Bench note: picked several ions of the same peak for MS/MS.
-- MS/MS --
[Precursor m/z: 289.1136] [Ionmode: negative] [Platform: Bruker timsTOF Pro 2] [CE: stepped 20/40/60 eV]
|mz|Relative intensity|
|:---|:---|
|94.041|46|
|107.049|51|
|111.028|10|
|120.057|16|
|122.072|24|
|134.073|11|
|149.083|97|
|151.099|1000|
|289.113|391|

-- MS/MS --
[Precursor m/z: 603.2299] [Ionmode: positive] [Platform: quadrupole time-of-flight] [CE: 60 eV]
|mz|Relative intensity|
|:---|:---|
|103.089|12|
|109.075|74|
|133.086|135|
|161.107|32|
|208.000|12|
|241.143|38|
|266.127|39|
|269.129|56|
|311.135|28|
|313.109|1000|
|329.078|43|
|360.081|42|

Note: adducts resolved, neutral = 290.1209 from 289.1136 as [M-H]-, 290.1203 from 603.2299 as [2M+Na]+.
- Anyone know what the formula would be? C14H18N4OS
- Peak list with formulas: from the [2M+Na]+ precursor, 313.109 C14H18N4NaOS+, 133.086 C7H12NNa+
- Proposed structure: O=C(CCc1cccs1)N1CCC(c2nnc[nH]2)CC1
